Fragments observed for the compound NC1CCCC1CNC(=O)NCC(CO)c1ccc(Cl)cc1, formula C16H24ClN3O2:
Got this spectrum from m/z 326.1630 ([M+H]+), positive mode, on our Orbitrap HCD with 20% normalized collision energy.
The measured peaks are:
186.0681:100[C9H13ClNO+] 141.1022:49[C7H13N2O+] 115.1230:16[C6H15N2+] 309.1365:14[C16H22ClN2O2+] 326.1629:9[C16H25ClN3O2+] 151.0309:4[C9H8Cl+] 125.0154:4[C7H6Cl+] 98.0964:3[C6H12N+] 168.0577:3[C9H11ClN+]
